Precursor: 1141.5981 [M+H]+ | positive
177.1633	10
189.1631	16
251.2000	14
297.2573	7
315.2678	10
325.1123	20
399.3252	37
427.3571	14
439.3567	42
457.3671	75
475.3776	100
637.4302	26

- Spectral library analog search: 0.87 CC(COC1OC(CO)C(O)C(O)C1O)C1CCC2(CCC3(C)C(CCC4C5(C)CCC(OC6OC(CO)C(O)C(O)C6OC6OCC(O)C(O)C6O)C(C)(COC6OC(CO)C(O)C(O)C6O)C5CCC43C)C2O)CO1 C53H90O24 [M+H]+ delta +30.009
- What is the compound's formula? C54H92O25
- Compute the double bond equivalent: 9
- Which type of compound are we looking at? Lipids and lipid-like molecules > Prenol lipids
- Annotated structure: CC(COC1OC(CO)C(O)C(O)C1O)C1CCC2(CCC3(C)C(CCC4C5(C)CCC(OC6OC(CO)C(O)C(O)C6OC6OC(CO)C(O)C(O)C6O)C(C)(COC6OC(CO)C(O)C(O)C6O)C5CCC43C)C2O)CO1
- Name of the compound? Hosenkoside K
- Instrument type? Orbitrap ID-X
- Which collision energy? NCE 15
